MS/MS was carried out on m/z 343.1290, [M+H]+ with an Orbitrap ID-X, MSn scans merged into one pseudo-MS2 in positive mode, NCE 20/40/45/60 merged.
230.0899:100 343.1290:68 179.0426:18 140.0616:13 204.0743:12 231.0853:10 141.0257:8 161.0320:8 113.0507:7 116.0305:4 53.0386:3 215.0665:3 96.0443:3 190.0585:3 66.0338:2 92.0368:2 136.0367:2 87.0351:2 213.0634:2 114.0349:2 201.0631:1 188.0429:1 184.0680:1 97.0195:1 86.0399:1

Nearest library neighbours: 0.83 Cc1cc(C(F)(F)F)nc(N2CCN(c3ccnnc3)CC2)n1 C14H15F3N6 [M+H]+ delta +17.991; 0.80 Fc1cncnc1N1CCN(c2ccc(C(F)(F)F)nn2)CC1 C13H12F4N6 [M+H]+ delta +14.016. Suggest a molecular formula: C14H14F4N6. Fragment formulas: 231.0853 C9H10F3N4+; 230.0899 C10H11F3N3+; 204.0743 C8H9F3N3+; 161.0320 C6H4F3N2+; 141.0257 C6H3F2N2+; 140.0616 C6H7FN3+; 53.0386 C4H5+. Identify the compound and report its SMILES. Cc1cc(C(F)(F)F)nc(N2CCN(c3ncncc3F)CC2)n1.
